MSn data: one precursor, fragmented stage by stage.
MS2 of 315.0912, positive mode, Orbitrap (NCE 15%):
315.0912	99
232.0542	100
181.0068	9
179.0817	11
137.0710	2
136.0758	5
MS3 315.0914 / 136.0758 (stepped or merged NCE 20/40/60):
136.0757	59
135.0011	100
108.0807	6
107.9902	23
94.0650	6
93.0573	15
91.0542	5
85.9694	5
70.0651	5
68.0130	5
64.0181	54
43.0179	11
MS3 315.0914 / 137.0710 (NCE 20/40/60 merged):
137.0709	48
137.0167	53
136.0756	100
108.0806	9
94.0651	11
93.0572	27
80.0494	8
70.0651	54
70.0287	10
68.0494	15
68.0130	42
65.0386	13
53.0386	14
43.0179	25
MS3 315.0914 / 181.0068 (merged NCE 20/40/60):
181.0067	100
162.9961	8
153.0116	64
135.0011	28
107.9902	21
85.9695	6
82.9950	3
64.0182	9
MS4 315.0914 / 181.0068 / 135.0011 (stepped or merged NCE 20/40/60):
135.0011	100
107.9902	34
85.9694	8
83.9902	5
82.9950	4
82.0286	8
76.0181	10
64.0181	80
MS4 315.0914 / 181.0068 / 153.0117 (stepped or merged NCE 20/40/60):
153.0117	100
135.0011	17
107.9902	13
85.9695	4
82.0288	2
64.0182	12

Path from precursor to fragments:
C15H15N4O2S+, minus C7H5N3OS gives C8H10NO+
C15H15N4O2S+, minus C8H6N2OS gives C7H9N2O+
So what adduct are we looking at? [M+H]+. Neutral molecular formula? C15H14N4O2S. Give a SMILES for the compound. Cc1cc(C2CCCN2C(=O)c2nc3cccnc3s2)no1.
